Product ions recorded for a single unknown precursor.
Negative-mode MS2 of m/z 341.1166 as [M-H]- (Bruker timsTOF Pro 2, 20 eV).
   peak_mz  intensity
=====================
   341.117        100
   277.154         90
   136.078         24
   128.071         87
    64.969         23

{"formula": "C15H22N2O5S", "smiles": "O=C(C1CCOCC1)N1CC(CS(=O)(=O)NCc2ccco2)C1"}
